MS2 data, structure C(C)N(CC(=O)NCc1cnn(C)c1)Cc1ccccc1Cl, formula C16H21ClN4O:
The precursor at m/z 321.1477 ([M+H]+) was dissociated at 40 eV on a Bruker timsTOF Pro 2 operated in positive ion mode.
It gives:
+++ [> 30 %]: [125.0157 [C7H6Cl+],95.0607 [C5H7N2+]]
++ [5–30 %]: [182.0734 [C10H13ClN+]]
+ [≤ 5 %]: [89.0386 [C7H5+]]
CCS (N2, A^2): 174.7
